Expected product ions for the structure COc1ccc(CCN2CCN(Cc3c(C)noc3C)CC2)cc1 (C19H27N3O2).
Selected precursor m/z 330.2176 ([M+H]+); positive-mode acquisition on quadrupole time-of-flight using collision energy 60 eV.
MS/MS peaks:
peaks = [(68.0495, 100, "C4H6N+"), (105.0703, 78, "C8H9+"), (135.0808, 66, "C9H11O+"), (103.0544, 37, "C8H7+"), (79.0542, 33, "C6H7+"), (77.0386, 25, "C6H5+"), (120.0573, 21), (110.0603, 18, "C6H8NO+"), (99.0920, 13, "C5H11N2+"), (91.0544, 10, "C7H7+"), (70.0655, 3, "C4H8N+"), (119.0489, 2, "C8H7O+"), (84.0684, 2, "C4H8N2+")]
Collision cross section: 185.0
